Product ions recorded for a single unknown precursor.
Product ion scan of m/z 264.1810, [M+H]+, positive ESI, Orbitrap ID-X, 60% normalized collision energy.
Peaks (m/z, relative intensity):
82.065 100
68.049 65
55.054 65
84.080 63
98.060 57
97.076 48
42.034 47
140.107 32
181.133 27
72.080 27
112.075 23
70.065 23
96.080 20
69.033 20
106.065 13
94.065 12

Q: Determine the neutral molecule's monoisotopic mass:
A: 263.1746
Q: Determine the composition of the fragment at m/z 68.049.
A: C4H6N+
Q: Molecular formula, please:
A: C13H21N5O
Q: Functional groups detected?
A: amide; tertiary amine; pyrrolidine
Q: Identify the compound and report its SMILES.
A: Cn1cc(CN2CCC(C(=O)N3CCCC3)C2)nn1
